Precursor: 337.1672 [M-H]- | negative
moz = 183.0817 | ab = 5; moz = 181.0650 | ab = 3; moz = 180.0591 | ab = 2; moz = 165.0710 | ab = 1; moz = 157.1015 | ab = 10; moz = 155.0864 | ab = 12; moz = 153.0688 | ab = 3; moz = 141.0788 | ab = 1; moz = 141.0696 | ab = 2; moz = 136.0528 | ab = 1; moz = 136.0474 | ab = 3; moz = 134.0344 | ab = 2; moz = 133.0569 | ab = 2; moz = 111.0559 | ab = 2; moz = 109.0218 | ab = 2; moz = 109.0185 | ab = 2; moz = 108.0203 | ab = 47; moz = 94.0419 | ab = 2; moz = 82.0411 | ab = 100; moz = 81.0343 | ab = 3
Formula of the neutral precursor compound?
C19H22N4O2
Major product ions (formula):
183.0817 C13H11O-; 181.0650 C13H9O-; 157.1015 C12H13-; 155.0864 C12H11-; 108.0203 C4H2N3O-; 82.0411 C3H4N3-
Which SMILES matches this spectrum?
NC(=O)CCn1ccc(NC(=O)C2CC23CCCc2ccccc23)n1
Which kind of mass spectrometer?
Bruker timsTOF Pro 2
Collision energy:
60 eV
Collision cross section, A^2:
189.9
